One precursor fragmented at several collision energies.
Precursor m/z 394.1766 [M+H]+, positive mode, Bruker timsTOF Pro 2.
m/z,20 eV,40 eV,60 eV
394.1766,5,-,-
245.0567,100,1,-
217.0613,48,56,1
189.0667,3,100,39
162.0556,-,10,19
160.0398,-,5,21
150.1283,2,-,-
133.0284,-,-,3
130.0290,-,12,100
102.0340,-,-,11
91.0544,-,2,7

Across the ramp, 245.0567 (C12H9N2O4+) is the base peak at the low end and 130.0290 (C8H4NO+) at the high end.
Top-ranked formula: C22H23N3O4. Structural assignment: COC(=O)c1nn(CC(=O)NC(C)CCc2ccccc2)c(=O)c2ccccc12. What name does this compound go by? methyl 4-oxo-3-{[(4-phenylbutan-2-yl)carbamoyl]methyl}-3,4-dihydrophthalazine-1-carboxylate.
